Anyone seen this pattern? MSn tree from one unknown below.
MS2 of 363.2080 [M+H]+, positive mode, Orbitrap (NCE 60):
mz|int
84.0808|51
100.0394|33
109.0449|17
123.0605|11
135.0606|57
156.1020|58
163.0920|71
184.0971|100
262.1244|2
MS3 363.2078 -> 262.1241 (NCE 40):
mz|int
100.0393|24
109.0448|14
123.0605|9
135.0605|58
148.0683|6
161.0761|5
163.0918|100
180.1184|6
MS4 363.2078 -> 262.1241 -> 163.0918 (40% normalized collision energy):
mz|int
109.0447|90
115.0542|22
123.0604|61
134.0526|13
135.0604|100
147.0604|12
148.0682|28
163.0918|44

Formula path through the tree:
C20H28FN2O3+ -(C5H11NO)-> C15H17FNO2+ -(C4H5NO2)-> C11H12F+
FORMULA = C20H27FN2O3
SMILES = CC1Cc2cc(F)ccc2C(C)N1C(=O)CCC(=O)N1CCC(O)CC1
